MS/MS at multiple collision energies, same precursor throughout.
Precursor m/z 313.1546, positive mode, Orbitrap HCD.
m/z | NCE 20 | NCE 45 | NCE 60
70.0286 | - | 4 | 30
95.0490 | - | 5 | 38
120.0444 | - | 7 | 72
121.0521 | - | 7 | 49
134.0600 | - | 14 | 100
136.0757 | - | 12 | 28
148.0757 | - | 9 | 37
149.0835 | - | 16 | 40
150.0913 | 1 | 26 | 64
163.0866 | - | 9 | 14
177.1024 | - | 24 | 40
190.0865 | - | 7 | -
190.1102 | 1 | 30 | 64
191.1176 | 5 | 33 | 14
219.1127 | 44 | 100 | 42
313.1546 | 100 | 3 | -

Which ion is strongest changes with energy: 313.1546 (C18H21N2O3+) at the low end, 134.0600 (C8H8NO+) at the high end.
Which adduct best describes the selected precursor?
[M+H]+
Identify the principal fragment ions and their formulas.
219.1127 C12H15N2O2+; 191.1176 C11H15N2O+; 190.1102 C11H14N2O+; 177.1024 C10H13N2O+; 163.0866 C9H11N2O+; 150.0913 C9H12NO+; 149.0835 C9H11NO+; 148.0757 C9H10NO+
What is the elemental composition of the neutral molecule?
C18H20N2O3
Suggested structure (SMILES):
COc1ccccc1N1CCN(C(=O)Oc2ccccc2)CC1
